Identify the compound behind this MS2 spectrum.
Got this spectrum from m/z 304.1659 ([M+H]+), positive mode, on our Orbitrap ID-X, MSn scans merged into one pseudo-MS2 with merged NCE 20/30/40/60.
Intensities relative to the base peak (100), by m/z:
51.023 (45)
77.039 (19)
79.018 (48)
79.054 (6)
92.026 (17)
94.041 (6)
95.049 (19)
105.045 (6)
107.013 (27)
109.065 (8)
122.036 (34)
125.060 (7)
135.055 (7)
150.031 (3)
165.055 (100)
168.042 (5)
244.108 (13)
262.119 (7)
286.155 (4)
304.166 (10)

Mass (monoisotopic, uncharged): 303.1583. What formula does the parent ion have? C16H22N3O3+. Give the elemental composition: C16H21N3O3. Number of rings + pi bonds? 8. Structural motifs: amide; methoxy; benzene ring; pyrazole. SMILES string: n1c(C)cc(NC(=O)c2cc(OC)ccc2OC)n1C(C)C.
